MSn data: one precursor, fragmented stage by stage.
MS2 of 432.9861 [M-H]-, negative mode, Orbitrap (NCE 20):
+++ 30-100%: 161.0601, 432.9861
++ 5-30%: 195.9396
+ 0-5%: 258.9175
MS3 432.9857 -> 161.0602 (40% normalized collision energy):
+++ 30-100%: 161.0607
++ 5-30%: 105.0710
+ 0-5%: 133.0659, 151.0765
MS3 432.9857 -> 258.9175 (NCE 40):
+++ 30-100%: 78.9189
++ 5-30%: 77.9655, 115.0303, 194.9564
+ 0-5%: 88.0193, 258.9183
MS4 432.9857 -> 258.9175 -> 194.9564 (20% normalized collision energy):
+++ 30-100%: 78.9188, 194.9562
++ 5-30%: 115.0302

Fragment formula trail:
C18H14BrN2O4S- -(C8H5BrN2O2S)-> C10H9O2-
C18H14BrN2O4S- -(C11H10O2)-> C7H4BrN2O2S-
So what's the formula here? C18H15BrN2O4S
Structure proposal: Cc1cc2c(cc1C)C(C(=O)NS(=O)(=O)c1cc(Br)cc(C#N)c1)CO2
